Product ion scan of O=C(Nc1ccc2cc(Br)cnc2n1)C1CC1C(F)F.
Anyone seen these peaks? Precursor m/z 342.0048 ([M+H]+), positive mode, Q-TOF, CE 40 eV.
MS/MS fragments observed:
- 71.0302, 4
- 91.0360, 16
- 119.0308, 19
- 145.0641, 3
- 206.9558, 13
- 223.9823, 100
- 224.9765, 15
- 249.9615, 4
- 262.9694, 3
- 273.9979, 7
- 294.0051, 2
- 301.9930, 3
